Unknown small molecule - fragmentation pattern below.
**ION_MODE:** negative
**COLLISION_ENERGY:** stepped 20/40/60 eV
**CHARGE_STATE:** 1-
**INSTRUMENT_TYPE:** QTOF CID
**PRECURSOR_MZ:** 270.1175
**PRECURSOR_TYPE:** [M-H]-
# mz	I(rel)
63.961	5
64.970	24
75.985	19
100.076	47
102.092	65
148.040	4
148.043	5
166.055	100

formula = C13H21NO3S
smiles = c1cccc(CCS(=O)(=O)NCC(O)C(C)C)c1
